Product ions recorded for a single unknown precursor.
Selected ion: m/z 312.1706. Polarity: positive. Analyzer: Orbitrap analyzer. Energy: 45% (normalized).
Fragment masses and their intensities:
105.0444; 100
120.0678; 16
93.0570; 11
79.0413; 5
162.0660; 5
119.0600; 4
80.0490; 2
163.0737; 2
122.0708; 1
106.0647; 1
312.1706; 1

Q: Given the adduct [M+H]+, what is the neutral mass? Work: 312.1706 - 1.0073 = 311.1633 Da.
formula_candidates=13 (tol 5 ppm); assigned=C18H21N3O2; error=-0.2 ppm; rdbe=10
Breaking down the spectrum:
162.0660 C8H8N3O+, loss of C10H14O
105.0444 C6H5N2+, loss of C12H17NO2
79.0413 C5H5N+, loss of C13H17N2O2
It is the C18H21N3O2 compound drawn as CC(C)(C)c1ccccc1OCC(=O)NN=Cc1ccncc1.
